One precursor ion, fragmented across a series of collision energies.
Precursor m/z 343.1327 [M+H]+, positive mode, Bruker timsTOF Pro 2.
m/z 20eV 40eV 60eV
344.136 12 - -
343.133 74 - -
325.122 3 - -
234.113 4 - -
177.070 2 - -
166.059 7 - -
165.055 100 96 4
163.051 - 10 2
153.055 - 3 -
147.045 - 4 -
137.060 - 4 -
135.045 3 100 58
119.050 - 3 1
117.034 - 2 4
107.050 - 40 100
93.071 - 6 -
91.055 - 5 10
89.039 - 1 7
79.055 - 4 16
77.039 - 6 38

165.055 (C9H9O3+) is most intense at low collision energy but is overtaken by 107.050 (C7H7O+) at high collision energy.
1. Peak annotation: 165.055 C9H9O3+, 135.045 C8H7O2+, 107.050 C7H7O+, 79.055 C6H7+, 77.039 C6H5+
2. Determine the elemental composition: C15H22N2O5S
3. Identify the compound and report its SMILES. CCNS(=O)(=O)C1CCN(Cc2cc(C(=O)O)ccc2OC)C1
